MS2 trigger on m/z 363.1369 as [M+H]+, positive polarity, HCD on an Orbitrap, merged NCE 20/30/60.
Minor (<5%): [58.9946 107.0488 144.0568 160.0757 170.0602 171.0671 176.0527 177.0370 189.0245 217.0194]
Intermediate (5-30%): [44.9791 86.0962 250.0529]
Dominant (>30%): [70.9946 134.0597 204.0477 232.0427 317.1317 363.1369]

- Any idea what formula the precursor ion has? C18H23N2O4S+
- Any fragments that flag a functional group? 86.0962 = leucine/isoleucine immonium
- Molecular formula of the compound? C18H22N2O4S
- Structure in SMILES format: COc1ccccc1-c1nc(CC(=O)NC(CC(C)C)C(=O)O)cs1
